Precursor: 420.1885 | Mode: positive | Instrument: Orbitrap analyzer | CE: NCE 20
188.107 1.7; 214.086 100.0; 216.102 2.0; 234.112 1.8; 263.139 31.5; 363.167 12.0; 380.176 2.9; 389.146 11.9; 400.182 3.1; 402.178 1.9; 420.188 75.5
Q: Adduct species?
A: [M+H]+
Q: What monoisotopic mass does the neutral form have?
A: 419.1821
Q: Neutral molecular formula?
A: C22H24F3N3O2
Q: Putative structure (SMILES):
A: CNC(=O)N1CCCC(c2cccc(C(=O)NCc3ccc(C(F)(F)F)cc3)c2)C1
Q: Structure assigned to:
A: N-METHYL-3-[3-({[4-(TRIFLUOROMETHYL)PHENYL]METHYL}CARBAMOYL)PHENYL]PIPERIDINE-1-CARBOXAMIDE
